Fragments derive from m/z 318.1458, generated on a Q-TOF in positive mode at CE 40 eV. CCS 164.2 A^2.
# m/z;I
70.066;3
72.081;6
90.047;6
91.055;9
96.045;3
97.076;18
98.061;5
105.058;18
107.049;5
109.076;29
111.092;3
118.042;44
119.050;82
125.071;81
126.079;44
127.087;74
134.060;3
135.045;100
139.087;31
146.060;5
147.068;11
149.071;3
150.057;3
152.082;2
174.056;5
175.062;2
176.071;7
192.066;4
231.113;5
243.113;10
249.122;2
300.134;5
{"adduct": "[M+H]+", "formula": "C16H19N3O4", "rdbe": "9", "smiles": "Cc1nn(C)c(C)c1OCC(=O)NCc1cccc(C(=O)O)c1"}
